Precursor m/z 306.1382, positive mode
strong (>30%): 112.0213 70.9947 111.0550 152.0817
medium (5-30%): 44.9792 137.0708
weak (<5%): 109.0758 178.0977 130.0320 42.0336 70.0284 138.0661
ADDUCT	[M+H]+
NEUTRAL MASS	305.1310
FORMULA	C14H19N5OS
RDBE	8
SMILES	COc1cc(N2CCN(Cc3csc(C)n3)CC2)ncn1
INSTRUMENT	Orbitrap ID-X
COLLISION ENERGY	NCE 60
